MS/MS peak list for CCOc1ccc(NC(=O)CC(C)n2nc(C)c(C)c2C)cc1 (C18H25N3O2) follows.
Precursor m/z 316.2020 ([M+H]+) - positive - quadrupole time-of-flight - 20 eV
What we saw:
179.1188 100 C10H15N2O+
206.1184 63 C12H16NO2+
111.0922 37 C6H11N2+
316.2028 24 C18H26N3O2+
137.1077 2 C8H13N2+
188.1081 2 C12H14NO+
Collision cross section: 185.0
